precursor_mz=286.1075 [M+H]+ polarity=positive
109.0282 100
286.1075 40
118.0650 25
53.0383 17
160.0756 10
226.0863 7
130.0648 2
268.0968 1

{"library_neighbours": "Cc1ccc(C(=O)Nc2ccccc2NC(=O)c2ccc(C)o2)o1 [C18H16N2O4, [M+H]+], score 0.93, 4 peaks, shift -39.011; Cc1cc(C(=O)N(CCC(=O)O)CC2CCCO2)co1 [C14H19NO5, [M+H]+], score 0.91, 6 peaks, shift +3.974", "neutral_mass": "285.1001", "formula": "C16H15NO4", "smiles": "Cc1ccc(C(=O)N2CC(CC(=O)O)c3ccccc32)o1", "instrument": "Orbitrap ID-X", "collision_energy": "NCE 15/20/60 merged"}
